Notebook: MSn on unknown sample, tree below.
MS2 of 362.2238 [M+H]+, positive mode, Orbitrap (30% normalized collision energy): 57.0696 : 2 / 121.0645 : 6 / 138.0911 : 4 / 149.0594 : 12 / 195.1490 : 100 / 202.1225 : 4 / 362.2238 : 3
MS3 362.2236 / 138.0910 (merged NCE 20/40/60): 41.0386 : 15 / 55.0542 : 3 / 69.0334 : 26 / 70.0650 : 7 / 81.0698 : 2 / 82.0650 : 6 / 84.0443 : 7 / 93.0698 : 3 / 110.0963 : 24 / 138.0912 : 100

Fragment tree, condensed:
C20H29FN3O2+, minus C12H17FN2O gives C8H12NO+
{"formula": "C20H28FN3O2", "smiles": "CC(C(=O)N(C)Cc1cccc(F)c1)N1CCC(N2CCCC2=O)CC1"}
